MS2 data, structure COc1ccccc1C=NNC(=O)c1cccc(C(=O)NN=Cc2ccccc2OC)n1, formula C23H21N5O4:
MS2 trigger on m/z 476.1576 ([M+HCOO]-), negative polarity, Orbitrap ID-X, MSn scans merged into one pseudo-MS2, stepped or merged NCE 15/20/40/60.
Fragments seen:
strong (>30%): 117.0458 430.1520
medium (5-30%): 41.9984 118.0298 121.0407 135.0564 195.0562 222.0672
weak (<5%): 105.0220 143.0250 160.0516 185.0329 194.0722 220.0516 254.0935
